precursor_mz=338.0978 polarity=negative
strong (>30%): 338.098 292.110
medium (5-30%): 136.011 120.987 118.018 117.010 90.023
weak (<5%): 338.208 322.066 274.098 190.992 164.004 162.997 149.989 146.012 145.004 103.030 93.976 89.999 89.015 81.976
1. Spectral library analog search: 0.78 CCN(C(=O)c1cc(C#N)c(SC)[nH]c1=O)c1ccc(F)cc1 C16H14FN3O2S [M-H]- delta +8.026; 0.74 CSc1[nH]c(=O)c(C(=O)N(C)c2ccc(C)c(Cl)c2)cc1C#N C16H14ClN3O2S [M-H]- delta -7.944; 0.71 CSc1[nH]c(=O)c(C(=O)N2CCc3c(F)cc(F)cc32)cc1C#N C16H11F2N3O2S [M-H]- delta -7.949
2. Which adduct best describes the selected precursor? [M-H]-
3. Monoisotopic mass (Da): 339.1041
4. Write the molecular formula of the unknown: C18H17N3O2S
5. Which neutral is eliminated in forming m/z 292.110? CH2S
6. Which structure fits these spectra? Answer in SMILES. CSc1[nH]c(=O)c(C(=O)N2CCCc3cc(C)ccc32)cc1C#N
7. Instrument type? Bruker timsTOF Pro 2
8. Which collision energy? stepped 20/40/60 eV
9. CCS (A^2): 182.2
